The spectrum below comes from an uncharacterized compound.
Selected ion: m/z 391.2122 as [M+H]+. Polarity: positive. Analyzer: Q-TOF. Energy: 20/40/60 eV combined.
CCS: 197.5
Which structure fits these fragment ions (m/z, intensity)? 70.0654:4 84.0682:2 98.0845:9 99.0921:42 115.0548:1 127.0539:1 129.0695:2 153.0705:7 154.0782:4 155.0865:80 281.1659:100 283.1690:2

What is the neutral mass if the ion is [M+H]+? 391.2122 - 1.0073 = 390.2049 Da.
Of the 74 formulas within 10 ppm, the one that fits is C23H26N4O2 (-1.7 ppm, RDBE 13).
Candidate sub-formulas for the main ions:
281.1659 C18H21N2O+, loss of C5H6N2O
155.0865 C12H11+, loss of C11H16N4O2
154.0782 C12H10+, loss of C11H17N4O2
153.0705 C12H9+, loss of C11H18N4O2
99.0921 C5H11N2+, loss of C18H16N2O2
98.0845 C5H10N2+, loss of C18H17N2O2
70.0654 C4H8N+, loss of C19H19N3O2
Fragment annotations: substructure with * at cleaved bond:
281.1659 *C1CN(C(=O)C(C)c2ccc3ccccc3c2)CCN1C
155.0865 *C(C)c1ccc2ccccc2c1
154.0782 *C(C)c1ccc2ccccc2c1
153.0705 *C(C)c1ccc2ccccc2c1
The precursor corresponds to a C23H26N4O2 species with structure CC(C(=O)N1CCN(C)C(c2nc(C3CC3)no2)C1)c1ccc2ccccc2c1.
